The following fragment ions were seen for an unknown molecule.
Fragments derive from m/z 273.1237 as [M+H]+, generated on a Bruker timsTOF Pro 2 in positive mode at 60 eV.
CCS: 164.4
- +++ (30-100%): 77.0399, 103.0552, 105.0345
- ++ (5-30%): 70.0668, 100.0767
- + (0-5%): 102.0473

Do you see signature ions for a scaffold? 77.0399 = phenyl; 70.0668 = pyrrolinium (proline/pyrrolidine immonium). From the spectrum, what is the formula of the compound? C15H16N2O3. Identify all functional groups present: carboxylic acid; tertiary amine; benzene ring; pyrrolidine. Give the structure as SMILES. C(=O)(O)C1CCCN1Cc1ncc(-c2ccccc2)o1.
